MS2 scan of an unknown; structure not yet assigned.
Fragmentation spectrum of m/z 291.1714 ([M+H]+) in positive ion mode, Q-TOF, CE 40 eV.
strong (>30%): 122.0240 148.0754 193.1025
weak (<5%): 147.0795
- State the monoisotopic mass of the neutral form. 290.1630
- Main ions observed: 148.0754 C9H10NO+, 122.0240 C6H4NO2+
- Which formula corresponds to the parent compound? C16H22N2O3
- Substructure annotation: amide, pyridine, morpholine
- Structural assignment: CC1(C)CN(C(=O)c2cc[nH]c(=O)c2)CC2(CCCC2)O1
